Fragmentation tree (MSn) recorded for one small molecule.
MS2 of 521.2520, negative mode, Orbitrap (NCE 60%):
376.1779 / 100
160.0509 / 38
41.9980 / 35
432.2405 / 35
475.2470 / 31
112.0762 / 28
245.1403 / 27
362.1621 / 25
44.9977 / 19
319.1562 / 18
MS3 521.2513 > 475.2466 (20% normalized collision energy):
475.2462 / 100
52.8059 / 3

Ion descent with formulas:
C27H33N6O5- -(CH2O2)-> C26H31N6O3-
Adduct: [M+HCOO]-
Formula: C26H32N6O3
Smiles: NC(=O)C1CCCN(c2ccc(C(=O)Nc3ccc(N4CCN(C(=O)C5CC5)CC4)nc3)cc2)C1
